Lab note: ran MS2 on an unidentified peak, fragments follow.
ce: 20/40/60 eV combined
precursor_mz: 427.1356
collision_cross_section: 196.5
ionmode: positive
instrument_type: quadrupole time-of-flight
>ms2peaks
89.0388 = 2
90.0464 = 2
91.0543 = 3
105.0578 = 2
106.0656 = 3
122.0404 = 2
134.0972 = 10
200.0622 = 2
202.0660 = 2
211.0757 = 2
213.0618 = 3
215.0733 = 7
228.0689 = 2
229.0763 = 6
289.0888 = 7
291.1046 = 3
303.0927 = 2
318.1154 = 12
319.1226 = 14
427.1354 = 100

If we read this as [M+H]+, the neutral should be 427.1356 - 1.0073 = 426.1283 Da.
formula_candidates=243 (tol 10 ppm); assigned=C20H19FN6O2S; error=+2.1 ppm; rdbe=14
Top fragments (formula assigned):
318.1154 C18H13FN5+, loss of C2H7NO2S
215.0733 C11H8FN4+, loss of C9H12N2O2S
Annotation: CCNS(=O)(=O)c1ccc(CNc2ccc3nnc(-c4cccc(F)c4)n3n2)cc1, C20H19FN6O2S
